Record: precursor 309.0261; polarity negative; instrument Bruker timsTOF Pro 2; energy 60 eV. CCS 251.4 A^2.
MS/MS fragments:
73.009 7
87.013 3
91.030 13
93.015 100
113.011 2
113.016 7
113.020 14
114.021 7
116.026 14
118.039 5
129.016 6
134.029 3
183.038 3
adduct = [M-H]-
formula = C12H8F2N4O2S
smiles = O=S(=O)(Nc1nc2ccccn2n1)c1c(F)cccc1F
